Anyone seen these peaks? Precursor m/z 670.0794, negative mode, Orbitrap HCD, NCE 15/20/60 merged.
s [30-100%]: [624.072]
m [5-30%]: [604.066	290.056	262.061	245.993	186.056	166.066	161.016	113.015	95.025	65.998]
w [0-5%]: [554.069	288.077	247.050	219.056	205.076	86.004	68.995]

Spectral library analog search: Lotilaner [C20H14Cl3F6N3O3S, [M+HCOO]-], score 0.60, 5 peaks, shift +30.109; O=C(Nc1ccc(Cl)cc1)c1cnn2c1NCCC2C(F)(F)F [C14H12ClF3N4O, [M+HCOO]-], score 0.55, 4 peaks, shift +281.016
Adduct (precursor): [M+HCOO]-
What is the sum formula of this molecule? C26H17ClF9N3O3
Peak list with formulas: 624.072 C26H16ClF9N3O3-, 604.066 C26H15ClF8N3O3-, 65.998 C3NO-
Loss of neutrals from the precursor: CH2O2 (formic acid from the adduct) to 624.072
Class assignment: Naphthalenecarboxylic acids and derivatives
Functional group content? amide, benzene ring, trifluoromethyl, aryl chloride
Structure, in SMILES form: O=C(CNC(=O)c1ccc(C2=NOC(c3cc(Cl)cc(C(F)(F)F)c3)(C(F)(F)F)C2)c2ccccc12)NCC(F)(F)F
Exam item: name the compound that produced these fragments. Afoxolaner
